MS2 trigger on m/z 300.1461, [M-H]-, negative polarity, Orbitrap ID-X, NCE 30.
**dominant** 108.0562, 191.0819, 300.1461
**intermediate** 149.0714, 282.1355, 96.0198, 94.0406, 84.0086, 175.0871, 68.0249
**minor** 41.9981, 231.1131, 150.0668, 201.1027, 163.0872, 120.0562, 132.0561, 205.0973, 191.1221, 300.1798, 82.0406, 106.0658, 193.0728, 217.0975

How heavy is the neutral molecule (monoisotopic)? 301.1539. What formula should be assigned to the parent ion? C15H18N5O2-. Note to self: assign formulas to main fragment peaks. 282.1355 C15H16N5O-; 191.0819 C10H11N2O2-; 175.0871 C10H11N2O-; 149.0714 C8H9N2O-; 108.0562 C5H6N3-; 96.0198 C3H2N3O-; 94.0406 C4H4N3-; 84.0086 C3H2NO2-. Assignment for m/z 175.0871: C10H11N2O-. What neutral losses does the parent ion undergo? H2O (water) to 282.1355. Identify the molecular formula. C15H19N5O2. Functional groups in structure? amide, pyridine. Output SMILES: CCc1cnccc1C(=O)NCC1CCC(c2ncn[nH]2)O1.
